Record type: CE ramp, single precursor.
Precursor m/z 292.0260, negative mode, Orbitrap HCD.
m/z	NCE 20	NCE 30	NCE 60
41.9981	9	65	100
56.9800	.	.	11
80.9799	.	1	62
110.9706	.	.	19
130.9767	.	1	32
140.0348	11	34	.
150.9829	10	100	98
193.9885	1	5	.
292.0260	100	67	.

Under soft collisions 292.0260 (C11H9F3NO3S-) leads; under hard collisions 41.9981 (CNO-) leads.
Question: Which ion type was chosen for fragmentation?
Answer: [M-H]-
Question: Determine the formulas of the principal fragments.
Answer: 150.9829 C5H2F3S-; 130.9767 C5HF2S-; 110.9706 C5FS-; 80.9799 C4HS-; 41.9981 CNO-
Question: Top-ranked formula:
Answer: C11H10F3NO3S
Question: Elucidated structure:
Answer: C1(CNC(=O)c2cscc2C(F)(F)F)(C(=O)O)CC1
Question: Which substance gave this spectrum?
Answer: 1-({[4-(trifluoromethyl)thiophen-3-yl]formamido}methyl)cyclopropane-1-carboxylic acid
